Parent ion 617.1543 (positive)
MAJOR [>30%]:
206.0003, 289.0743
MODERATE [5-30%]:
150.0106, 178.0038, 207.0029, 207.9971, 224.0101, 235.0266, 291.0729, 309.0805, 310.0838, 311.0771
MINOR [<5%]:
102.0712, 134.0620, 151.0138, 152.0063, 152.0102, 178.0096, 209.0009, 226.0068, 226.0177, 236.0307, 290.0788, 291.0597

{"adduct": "[2M+H]+", "formula": "C15H14ClFN2O2", "precursor_ion": "C30H29Cl2F2N4O4+", "fragments": "235.0266 C11H8ClN2O2+; 206.0003 C10H5ClNO2+; 150.0106 C8H5ClN+", "name": "1-[2-(2-chlorophenyl)-1,3-oxazole-4-carbonyl]-3-fluoropiperidine", "smiles": "O=C(c1coc(-c2ccccc2Cl)n1)N1CCCC(F)C1", "instrument": "Bruker timsTOF Pro 2", "collision_energy": "60 eV", "ccs": "219.3"}
